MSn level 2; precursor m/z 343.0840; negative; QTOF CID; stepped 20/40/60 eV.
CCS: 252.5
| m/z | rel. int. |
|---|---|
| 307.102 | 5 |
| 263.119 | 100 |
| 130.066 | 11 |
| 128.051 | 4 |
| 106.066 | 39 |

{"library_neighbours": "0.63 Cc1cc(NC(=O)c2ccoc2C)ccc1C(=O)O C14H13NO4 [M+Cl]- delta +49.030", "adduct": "[M+Cl]-", "neutral_mass": "308.1161", "formula": "C18H16N2O3", "smiles": "O=C(O)Cc1cccc(NC(=O)Cc2c[nH]c3ccccc23)c1"}
